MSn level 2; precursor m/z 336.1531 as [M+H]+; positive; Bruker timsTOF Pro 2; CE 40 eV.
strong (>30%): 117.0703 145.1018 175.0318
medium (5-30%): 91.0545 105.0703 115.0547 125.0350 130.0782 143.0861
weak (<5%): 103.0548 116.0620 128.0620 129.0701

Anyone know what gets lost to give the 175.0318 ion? C11H15N
Which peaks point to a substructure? 91.0545 = benzyl/tropylium
So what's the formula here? C17H19F2N3O2
Double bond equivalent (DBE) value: 9
Substructure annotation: amide; benzene ring; pyrazole
Canonical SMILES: Cn1nc(C(=O)NCC2CCCc3ccccc32)cc1OC(F)F
